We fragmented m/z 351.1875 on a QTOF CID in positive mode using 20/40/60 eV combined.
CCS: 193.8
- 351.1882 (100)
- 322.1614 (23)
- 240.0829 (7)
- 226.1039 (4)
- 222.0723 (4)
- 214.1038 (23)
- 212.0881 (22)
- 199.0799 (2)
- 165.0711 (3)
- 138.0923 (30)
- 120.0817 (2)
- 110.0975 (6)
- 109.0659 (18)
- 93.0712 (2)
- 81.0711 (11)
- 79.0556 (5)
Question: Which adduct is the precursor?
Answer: [M+H]+
Question: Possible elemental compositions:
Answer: C16H28ClF5 (+0.7 ppm), C22H23FN2O (+2.2 ppm), C15H20F2N8 (+6.6 ppm); 42 CHNOPSFCl formulas within 10 ppm
Question: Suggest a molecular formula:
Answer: C22H23FN2O
Question: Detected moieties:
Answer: amide, secondary amine, benzene ring, piperidine, aryl fluoride
Question: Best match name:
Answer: 1-{6-azaspiro[2.5]octane-1-carbonyl}-5-(3-fluorophenyl)-2,3-dihydro-1H-indole
Question: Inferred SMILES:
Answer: O=C(C1CC12CCNCC2)N1CCc2cc(-c3cccc(F)c3)ccc21
